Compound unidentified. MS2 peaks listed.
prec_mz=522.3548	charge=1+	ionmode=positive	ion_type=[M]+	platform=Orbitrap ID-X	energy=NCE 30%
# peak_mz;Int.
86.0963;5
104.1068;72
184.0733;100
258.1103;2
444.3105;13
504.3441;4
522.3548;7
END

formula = C26H53NO7P+
smiles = CCCCCCCCC=CCCCCCCCC(=O)OCC(O)COP(=O)(O)OCC[N+](C)(C)C
name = 1-Oleoylglycerophosphocholine
